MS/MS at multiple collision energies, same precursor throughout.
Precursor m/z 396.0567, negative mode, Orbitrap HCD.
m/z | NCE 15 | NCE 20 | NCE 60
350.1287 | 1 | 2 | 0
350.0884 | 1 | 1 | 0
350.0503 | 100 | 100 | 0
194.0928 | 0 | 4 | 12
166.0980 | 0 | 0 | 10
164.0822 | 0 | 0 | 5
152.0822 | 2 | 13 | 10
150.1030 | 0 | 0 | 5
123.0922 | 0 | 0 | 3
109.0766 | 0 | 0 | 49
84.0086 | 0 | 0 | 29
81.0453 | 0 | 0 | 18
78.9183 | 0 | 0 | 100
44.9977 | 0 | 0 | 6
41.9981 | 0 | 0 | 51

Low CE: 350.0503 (C15H17BrN3O2-) most intense. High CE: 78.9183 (Br-) most intense.
Which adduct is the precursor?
[M+HCOO]-
Neutral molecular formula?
C15H18BrN3O2
Structure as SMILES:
CCCc1cc(C(=O)NCC(O)c2cccc(Br)c2)n[nH]1
